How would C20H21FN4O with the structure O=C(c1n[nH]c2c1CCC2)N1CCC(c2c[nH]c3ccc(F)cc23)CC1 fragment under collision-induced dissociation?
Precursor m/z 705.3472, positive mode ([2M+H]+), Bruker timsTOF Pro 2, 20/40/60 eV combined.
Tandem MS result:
over 30%: 353.1778 [C20H22FN4O+]
5 to 30%: 135.0557 [C7H7N2O+], 219.1296 [C13H16FN2+]
CCS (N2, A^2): 256.9
